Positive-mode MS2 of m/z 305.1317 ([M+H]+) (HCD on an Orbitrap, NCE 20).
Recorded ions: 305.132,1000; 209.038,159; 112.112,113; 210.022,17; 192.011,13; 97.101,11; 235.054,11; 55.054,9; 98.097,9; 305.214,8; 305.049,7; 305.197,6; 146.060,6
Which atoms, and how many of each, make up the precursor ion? C16H21N2O2S+
Neutral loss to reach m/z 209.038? C7H12
Assigned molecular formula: C16H20N2O2S
2D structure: c1ccc2cccnc2c1S(=O)(=O)N1C(C)CCCC1C
